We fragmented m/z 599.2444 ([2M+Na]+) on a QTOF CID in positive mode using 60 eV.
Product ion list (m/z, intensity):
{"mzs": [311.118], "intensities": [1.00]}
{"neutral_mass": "288.1274", "formula": "C16H17FN2O2", "precursor_ion": "C32H34F2N4NaO4+"}
